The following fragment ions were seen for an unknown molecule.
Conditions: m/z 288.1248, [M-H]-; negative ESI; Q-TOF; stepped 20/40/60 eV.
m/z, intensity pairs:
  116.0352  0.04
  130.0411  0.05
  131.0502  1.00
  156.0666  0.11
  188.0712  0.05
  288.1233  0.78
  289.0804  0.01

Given [M-H]-, one obtains M = 288.1248 + 1.0073 = 289.1321 Da.
Even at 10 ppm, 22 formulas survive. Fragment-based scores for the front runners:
C9H19N7O2S -0.1 ppm, 92%
C16H19NO4 +2.3 ppm, 95%
C14H21F2NOS +3.1 ppm, 91%
C10H20N5O3P +5.9 ppm, 95%
C9H16FN7O3 +7.6 ppm, 95%
Fragment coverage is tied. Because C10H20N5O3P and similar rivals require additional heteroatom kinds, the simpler C16H19NO4 is chosen (+2.3 ppm; RDBE 8).
The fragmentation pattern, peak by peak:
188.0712 C11H10NO2-, loss of C5H8O2
156.0666 C7H10NO3-, loss of C9H8O
131.0502 C9H7O-, loss of C7H11NO3
130.0411 C9H6O-, loss of C7H12NO3
Suggested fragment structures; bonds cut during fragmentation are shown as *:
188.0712 *CNC(=O)c1cc2cc(C)ccc2o1
156.0666 *C(=O)NCC1(O)CCOCC1
131.0502 *c1cc2cc(C)ccc2o1
130.0411 *c1cc2cc(C)ccc2o1
Identity: N-[(4-hydroxyoxan-4-yl)methyl]-5-methyl-1-benzofuran-2-carboxamide, C16H19NO4, structure Cc1ccc2oc(C(=O)NCC3(O)CCOCC3)cc2c1.
